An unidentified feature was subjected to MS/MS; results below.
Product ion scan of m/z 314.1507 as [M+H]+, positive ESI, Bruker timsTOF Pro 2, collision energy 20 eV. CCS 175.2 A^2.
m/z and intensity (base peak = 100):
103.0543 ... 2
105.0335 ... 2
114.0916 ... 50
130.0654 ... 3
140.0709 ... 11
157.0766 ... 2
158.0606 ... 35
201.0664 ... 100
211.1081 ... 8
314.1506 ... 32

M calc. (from [M+H]+): 314.1507 - 1.0073 = 313.1434 Da
A 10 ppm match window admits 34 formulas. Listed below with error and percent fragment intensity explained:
C10H19N9OS +0.3 ppm, 100%
C8H21FN7O3P +2.1 ppm, 98%
C17H19N3O3 +2.5 ppm, 100%
Tied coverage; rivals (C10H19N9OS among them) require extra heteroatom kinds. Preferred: C17H19N3O3, +2.5 ppm, RDBE 10.
Can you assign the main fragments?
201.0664 C11H9N2O2+, loss of C6H11NO
158.0606 C10H8NO+, loss of C7H12N2O2
140.0709 C7H10NO2+, loss of C10H10N2O
130.0654 C9H8N+, loss of C8H12N2O3
114.0916 C6H12NO+, loss of C11H8N2O2
Fragment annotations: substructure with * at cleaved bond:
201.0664 *C(=O)NCc1coc(-c2ccccc2)n1
158.0606 *Cc1coc(-c2ccccc2)n1
140.0709 *C(=O)N1C2CCC1COC2
114.0916 *N1C2CCC1COC2
Our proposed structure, c1oc(-c2ccccc2)nc1CNC(=O)N1C2CCC1COC2, matches the formula C17H19N3O3.
Exact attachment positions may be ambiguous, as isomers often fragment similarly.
